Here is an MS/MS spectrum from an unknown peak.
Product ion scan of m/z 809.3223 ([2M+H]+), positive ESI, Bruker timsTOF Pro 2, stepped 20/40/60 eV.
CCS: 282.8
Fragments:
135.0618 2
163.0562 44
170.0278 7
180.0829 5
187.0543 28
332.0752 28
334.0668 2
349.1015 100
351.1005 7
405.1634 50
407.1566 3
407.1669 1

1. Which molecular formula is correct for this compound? C21H25FN2O3S
2. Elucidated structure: CC(C)(C)NS(=O)(=O)c1ccccc1CNC(=O)C1CC1c1ccc(F)cc1
